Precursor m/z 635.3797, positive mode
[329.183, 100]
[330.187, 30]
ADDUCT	[2M+Na]+
FORMULA	C17H26N2O3
INSTRUMENT	Bruker timsTOF Pro 2
COLLISION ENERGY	40 eV
CCS	274.6
